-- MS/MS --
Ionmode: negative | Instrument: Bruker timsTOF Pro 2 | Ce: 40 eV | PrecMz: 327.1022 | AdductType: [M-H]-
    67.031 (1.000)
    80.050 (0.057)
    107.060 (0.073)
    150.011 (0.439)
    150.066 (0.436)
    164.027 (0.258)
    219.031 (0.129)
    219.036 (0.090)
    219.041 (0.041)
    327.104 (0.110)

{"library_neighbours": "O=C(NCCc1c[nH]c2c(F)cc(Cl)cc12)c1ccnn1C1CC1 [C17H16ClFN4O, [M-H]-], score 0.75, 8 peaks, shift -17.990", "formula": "C17H17ClN4O", "smiles": "O=C(NCCc1c[nH]c2ccc(Cl)cc12)c1ccnn1C1CC1", "name": "N-[2-(5-chloro-1H-indol-3-yl)ethyl]-1-cyclopropyl-1H-pyrazole-5-carboxamide"}
